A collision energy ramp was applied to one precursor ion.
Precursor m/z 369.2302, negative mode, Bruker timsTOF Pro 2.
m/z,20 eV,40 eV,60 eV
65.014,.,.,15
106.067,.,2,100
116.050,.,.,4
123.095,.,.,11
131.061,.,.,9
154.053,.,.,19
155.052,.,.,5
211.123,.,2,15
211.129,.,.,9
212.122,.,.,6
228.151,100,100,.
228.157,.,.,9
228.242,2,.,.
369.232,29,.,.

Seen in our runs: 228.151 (C14H18N3-) tops the low-energy scan, 106.067 (C7H8N-) tops the high-energy scan.
1. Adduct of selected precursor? [M-H]-
2. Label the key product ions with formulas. 228.151 C14H18N3-, 211.123 C14H15N2-, 154.053 C10H6N2-, 106.067 C7H8N-, 65.014 C3HN2-
3. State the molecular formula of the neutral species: C21H30N4O2
4. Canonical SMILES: Cc1ccccc1-n1nc(C(C)(C)C)cc1NC(=O)NCC1CCC(O)C1
